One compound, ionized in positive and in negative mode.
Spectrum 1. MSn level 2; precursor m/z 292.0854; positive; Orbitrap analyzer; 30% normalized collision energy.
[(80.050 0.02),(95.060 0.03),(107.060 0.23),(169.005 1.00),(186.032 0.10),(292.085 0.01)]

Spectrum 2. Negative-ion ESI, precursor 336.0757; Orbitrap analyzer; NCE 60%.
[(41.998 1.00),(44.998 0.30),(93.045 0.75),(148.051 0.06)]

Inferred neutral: 291.0781 from 292.0854 as [M+H]+; 291.0775 from 336.0757 as [M+HCOO]-
1. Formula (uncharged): C14H14ClN3O2
2. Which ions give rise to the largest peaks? from the [M+H]+ precursor, 186.032 C8H9ClNO2+, 169.005 C8H6ClO2+, 107.060 C6H7N2+
3. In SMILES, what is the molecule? c1c(Cl)ccc(C(=O)N2CCc3nc[nH]c3C2)c1OC
4. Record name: 5-(4-CHLORO-2-METHOXYBENZOYL)-4,5,6,7-TETRAHYDRO-1H-IMIDAZO[4,5-C]PYRIDINE
